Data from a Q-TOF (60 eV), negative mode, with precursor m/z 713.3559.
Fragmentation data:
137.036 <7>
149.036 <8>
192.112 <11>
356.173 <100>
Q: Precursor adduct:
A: [2M-H]-
Q: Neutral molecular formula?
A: C18H23N5O3
Q: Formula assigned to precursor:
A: C36H45N10O6-
Q: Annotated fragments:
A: 356.173 C18H22N5O3-; 149.036 C7H5N2O2-; 137.036 C6H5N2O2-
Q: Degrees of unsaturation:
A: 10
Q: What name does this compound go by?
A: 3-[(3R,4R)-3-cyclopropyl-4-[3-(methoxymethyl)-1H-1,2,4-triazol-5-yl]pyrrolidine-1-carbonyl]-2-methoxypyridine
Q: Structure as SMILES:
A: COCc1n[nH]c(C2CN(C(=O)c3cccnc3OC)CC2C2CC2)n1
